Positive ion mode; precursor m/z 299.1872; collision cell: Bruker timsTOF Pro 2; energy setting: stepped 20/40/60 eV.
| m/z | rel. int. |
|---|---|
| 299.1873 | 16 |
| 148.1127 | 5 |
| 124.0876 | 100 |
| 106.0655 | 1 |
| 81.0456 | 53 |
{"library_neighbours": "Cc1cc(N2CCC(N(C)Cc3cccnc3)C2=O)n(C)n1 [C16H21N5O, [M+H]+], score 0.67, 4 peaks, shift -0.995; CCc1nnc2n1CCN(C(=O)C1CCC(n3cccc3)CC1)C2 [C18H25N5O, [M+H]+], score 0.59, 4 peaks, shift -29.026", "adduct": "[M+H]+", "neutral_mass": "298.1794", "candidate_formulas": "C17H22N4O (+1.9 ppm), C14H23FN4O2 (-1.9 ppm), C13H27FO6 (+2.5 ppm), C16H26O5 (+6.4 ppm), C10H27N4O4P (+9.8 ppm); 18 CHNOPSFCl formulas within 10 ppm", "formula": "C17H22N4O", "smiles": "CC1CCc2ccccc2N1C(=O)CN(C)Cc1cc[nH]n1"}
